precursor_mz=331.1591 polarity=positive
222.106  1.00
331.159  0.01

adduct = [M+H]+
formula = C17H22N4OS
fragments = 222.106 C11H16N3S+
groups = pyridine; piperidine
smiles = Cc1cnccc1OCC1CCN(c2nc(C3CC3)ns2)CC1
instrument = Orbitrap ID-X
collision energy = NCE 20%
